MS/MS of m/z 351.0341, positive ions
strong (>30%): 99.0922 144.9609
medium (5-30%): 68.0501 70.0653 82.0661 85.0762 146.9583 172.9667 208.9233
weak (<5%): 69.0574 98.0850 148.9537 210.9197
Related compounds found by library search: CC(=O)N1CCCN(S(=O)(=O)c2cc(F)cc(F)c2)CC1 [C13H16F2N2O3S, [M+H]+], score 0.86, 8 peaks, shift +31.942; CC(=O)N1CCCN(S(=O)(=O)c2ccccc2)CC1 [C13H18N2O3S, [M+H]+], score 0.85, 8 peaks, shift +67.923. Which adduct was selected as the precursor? [M+H]+. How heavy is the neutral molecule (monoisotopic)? 350.0259. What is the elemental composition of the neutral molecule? C13H16Cl2N2O3S. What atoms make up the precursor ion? C13H17Cl2N2O3S+. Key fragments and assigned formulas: 208.9233 C6H3Cl2O2S+; 144.9609 C6H3Cl2+; 99.0922 C5H11N2+; 85.0762 C4H9N2+; 82.0661 C5H8N+; 70.0653 C4H8N+; 68.0501 C4H6N+. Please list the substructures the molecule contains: amide; sulfonamide; benzene ring; aryl chloride. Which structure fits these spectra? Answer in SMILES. CC(=O)N1CCCN(S(=O)(=O)c2cc(Cl)cc(Cl)c2)CC1. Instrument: Bruker timsTOF Pro 2. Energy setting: 60 eV. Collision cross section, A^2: 176.7.
